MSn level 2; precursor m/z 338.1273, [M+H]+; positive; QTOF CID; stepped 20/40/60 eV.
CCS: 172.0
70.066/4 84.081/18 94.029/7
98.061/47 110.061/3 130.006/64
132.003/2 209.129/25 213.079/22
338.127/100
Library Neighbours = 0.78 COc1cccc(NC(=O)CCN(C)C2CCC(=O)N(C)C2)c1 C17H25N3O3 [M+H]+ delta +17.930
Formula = C16H20ClN3O3
Diagnostic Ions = 84.081 = tetrahydropyridinium (piperidine type)
Smiles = O=C1CCCC(C(=O)N2CCC(Oc3cncc(Cl)c3)CC2)N1
Name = 6-{4-[(5-chloropyridin-3-yl)oxy]piperidine-1-carbonyl}piperidin-2-one
